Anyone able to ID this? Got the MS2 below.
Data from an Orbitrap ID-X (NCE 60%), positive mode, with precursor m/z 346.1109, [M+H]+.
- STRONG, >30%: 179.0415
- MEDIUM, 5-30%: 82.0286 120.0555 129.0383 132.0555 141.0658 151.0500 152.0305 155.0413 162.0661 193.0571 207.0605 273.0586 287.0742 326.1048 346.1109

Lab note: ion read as [M+H]+, so M = 346.1109 - 1.0073 = 345.1036 Da.
5 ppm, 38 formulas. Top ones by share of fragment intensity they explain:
C16H13F2N5O2 -0.3 ppm, 100%
C10H15N7O7 +0.9 ppm, 95%
C11H16FN7O3S +4.9 ppm, 97%
Fragment-based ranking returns C16H13F2N5O2; error = -0.3 ppm, RDBE = 12.
Fragment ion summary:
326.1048 C16H13FN5O2+, loss of hydrogen fluoride (FH)
141.0658 C6H9N2O2+, loss of C10H5F2N3
129.0383 C6H5F2N+, loss of C10H9N4O2
Structural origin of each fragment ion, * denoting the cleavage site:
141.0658 *n1ncc(C(=O)OC)c1C
129.0383 *Nc1c(F)cccc1F
The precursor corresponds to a C16H13F2N5O2 species with structure COC(=O)c1cnn(-c2cc(Nc3c(F)cccc3F)ncn2)c1C.
